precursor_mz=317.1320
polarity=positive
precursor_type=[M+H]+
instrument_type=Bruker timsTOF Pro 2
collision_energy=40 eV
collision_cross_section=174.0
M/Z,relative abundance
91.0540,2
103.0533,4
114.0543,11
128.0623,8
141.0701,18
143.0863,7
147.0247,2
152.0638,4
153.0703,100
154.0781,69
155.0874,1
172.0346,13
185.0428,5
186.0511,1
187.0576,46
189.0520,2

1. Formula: C17H20N2O2S
2. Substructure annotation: amide; benzene ring; thiophene
3. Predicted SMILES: CC(=O)NCCC(=O)NC(Cc1ccccc1)c1cccs1
